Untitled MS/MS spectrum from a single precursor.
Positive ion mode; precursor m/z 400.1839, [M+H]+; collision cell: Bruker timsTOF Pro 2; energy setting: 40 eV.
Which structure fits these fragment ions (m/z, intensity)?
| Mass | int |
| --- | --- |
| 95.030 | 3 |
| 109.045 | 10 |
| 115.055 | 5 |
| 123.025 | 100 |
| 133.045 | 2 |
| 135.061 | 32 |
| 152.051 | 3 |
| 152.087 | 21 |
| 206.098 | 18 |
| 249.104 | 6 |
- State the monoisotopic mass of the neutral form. 399.1758
- For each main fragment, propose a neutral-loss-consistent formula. 206.098 C12H13FNO+; 152.087 C9H11FN+; 135.061 C9H8F+; 123.025 C7H4FO+; 109.045 C7H6F+
- Label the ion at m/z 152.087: C9H11FN+
- Lost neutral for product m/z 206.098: C10H11FN2O
- Can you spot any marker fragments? 109.045 = fluorobenzyl
- Neutral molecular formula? C22H23F2N3O2
- Moieties: amide; urea; benzene ring; piperidine; aryl fluoride
- What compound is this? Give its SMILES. O=C(NC1CCN(C(=O)c2ccccc2F)CC1)NC1CC1c1cccc(F)c1
- What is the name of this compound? 1-[1-(2-fluorobenzoyl)piperidin-4-yl]-3-[2-(3-fluorophenyl)cyclopropyl]urea
